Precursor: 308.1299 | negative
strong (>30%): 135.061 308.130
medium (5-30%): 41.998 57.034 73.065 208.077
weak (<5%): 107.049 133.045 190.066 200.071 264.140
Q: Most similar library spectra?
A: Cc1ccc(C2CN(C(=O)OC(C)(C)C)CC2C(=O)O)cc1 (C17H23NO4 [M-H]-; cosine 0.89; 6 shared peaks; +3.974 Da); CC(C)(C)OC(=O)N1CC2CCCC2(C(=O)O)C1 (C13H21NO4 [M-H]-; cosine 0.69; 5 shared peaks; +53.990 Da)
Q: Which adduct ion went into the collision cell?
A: [M-H]-
Q: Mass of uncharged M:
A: 309.1376
Q: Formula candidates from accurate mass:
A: C12H19N7OS (0.0 ppm), C16H20FNO4 (-1.5 ppm), C9H17F2N7O3 (+3.5 ppm); 15 CHNOPSFCl formulas within 5 ppm
Q: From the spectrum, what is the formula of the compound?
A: C16H20FNO4
Q: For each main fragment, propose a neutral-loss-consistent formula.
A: 200.071 C12H10NO2-, 135.061 C9H8F-, 133.045 C9H6F-, 73.065 C4H9O-, 57.034 C3H5O-, 41.998 CNO-
Q: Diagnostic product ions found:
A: 41.998 = cyanate
Q: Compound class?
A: Pyrrolidines / Phenylpyrrolidines
Q: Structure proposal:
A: CC(C)(C)OC(=O)N1CC(C(=O)O)C(c2cccc(F)c2)C1
Q: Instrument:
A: Orbitrap ID-X
Q: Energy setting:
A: merged NCE 20/30/45/60
